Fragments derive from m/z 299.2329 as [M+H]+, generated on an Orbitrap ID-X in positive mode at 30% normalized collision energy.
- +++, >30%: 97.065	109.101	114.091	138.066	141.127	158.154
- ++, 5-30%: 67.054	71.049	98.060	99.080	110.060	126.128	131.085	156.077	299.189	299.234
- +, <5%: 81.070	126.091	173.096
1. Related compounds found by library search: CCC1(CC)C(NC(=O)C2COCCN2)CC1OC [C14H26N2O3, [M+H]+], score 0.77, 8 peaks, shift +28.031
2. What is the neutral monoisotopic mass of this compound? 298.2256
3. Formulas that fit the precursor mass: C16H30N2O3 (-0.1 ppm)
4. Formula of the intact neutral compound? C16H30N2O3
5. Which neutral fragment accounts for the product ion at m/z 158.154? C7H11NO2
